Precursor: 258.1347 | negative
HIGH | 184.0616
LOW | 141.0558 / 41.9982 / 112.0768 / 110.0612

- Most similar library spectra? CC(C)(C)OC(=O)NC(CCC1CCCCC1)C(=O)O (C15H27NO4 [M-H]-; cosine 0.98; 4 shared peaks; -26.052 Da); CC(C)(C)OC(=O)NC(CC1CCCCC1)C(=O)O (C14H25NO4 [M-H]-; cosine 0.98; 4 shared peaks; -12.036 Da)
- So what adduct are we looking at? [M-H]-
- What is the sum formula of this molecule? C12H21NO5
- Functional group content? carboxylic acid, carbamate
- Best-matching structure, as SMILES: C(NC(=O)OC(C)(C)C)(C(=O)O)C1CCOCC1
- Which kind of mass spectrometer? Orbitrap ID-X
- Which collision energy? 20% (normalized)
